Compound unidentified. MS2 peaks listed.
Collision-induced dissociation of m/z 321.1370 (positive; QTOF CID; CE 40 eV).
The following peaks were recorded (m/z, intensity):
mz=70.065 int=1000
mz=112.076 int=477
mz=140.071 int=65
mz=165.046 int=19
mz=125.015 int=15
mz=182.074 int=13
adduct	[M+H]+
neutral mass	320.1292
precursor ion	C17H22ClN2O2+
fragments	140.071 C7H10NO2+, 112.076 C6H10NO+, 70.065 C4H8N+
diagnostic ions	70.065 = pyrrolinium (proline/pyrrolidine immonium)
formula	C17H21ClN2O2
rdbe	8
groups	amide, benzene ring, pyrrolidine, aryl chloride
smiles	CC(=O)N1CCCC1C(=O)N1CC(Cc2ccccc2Cl)C1
